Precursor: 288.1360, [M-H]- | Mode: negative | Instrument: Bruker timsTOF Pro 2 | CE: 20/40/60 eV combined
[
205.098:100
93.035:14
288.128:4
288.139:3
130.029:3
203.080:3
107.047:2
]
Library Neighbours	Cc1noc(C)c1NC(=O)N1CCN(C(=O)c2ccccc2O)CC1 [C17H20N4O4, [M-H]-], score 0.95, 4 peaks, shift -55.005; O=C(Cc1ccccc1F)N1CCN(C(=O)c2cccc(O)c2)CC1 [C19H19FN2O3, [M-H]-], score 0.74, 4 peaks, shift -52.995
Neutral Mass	289.1426
Formula	C15H19N3O3
Name	N-cyclopropyl-4-(3-hydroxybenzoyl)piperazine-1-carboxamide
Smiles	c1(C(=O)N2CCN(C(=O)NC3CC3)CC2)cccc(O)c1
